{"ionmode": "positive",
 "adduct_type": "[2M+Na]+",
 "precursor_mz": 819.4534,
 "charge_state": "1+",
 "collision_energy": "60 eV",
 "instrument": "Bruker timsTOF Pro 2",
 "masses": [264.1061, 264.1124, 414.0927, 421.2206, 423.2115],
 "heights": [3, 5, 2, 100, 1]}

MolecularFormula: C22H30N4O3. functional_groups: urea; benzene ring; morpholine; pyrazole. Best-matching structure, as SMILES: CC1CN(C(=O)Nc2ccnn2Cc2ccc(C(C)C)cc2)CC2(CCOC2)O1.
